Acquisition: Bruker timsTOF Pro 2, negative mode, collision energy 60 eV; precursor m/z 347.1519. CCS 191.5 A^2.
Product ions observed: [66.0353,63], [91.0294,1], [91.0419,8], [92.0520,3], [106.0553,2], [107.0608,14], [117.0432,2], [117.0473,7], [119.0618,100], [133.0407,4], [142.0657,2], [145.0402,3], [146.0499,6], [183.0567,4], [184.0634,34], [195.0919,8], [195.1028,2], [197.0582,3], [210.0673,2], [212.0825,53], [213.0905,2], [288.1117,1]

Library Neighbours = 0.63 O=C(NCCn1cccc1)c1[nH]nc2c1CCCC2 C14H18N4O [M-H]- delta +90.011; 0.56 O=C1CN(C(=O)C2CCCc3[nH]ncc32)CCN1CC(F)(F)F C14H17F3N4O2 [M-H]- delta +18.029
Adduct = [M-H]-
Formula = C20H20N4O2
Smiles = NC(=O)CN(Cc1ccccc1)c1cccc(NC(=O)c2ccc[nH]2)c1
Name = N-{3-[benzyl(carbamoylmethyl)amino]phenyl}-1H-pyrrole-2-carboxamide
